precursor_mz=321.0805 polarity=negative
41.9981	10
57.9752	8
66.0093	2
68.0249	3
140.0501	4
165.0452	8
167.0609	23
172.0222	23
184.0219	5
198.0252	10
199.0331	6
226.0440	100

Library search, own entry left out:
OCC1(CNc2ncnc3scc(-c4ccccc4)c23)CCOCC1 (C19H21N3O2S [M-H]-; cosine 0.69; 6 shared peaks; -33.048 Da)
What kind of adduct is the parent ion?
[M-H]-
What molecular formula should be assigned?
C17H14N4OS
Fragment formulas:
226.0440 C12H8N3S-
Rings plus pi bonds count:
13
Q: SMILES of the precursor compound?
Cc1ocnc1CNc1ncnc2sc(-c3ccccc3)cc12
MS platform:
Orbitrap ID-X
Collision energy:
NCE 60%
